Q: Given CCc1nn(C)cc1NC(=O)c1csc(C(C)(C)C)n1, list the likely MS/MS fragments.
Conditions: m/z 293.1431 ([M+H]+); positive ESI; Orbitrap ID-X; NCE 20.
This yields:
142.0685		0.02
186.0583		0.25
275.1327		0.07
293.1431		1.00
